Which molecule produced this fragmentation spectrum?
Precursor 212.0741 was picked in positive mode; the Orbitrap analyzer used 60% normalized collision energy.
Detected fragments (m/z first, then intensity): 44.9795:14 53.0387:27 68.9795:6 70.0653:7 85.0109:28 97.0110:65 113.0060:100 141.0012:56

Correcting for [M+H]+, the parent compound comes out at 212.0741 - 1.0073 = 211.0668 Da.
With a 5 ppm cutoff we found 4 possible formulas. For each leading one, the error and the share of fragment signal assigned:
C10H13NO2S +0.6 ppm, 100%
C8H7F2N5 -0.6 ppm, 11%
C5H14ClN5S +4.6 ppm, 58%
C7H14FNO3S -4.8 ppm, 44%
m/z 141.0012 unexplained by C5H14ClN5S; explained by C10H13NO2S as C6H5O2S+.
Best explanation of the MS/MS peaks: C10H13NO2S (+0.6 ppm, RDBE 5).
Formulas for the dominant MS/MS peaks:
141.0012 C6H5O2S+, loss of pyrrolidine (C4H9N)
113.0060 C5H5OS+, loss of C5H9NO
97.0110 C5H5S+, loss of C5H9NO2
85.0109 C4H5S+, loss of C6H9NO2
70.0653 C4H8N+, loss of C6H6O2S; pyrrolinium (proline/pyrrolidine immonium)
53.0387 C4H5+, loss of C6H9NO2S
Confirmed: O=C(O)c1ccc(CN2CCCC2)s1 (C10H13NO2S).
